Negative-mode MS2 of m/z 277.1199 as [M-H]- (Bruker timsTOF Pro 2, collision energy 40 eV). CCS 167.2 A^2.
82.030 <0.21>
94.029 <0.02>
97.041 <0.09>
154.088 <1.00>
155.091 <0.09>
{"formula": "C14H18N2O4", "fragments": "154.088 C8H12NO2-; 97.041 C4H5N2O-; 82.030 C4H4NO-", "smiles": "Cc1cc(CC(=O)N2CCC3(CC2)CC3C(=O)O)no1"}
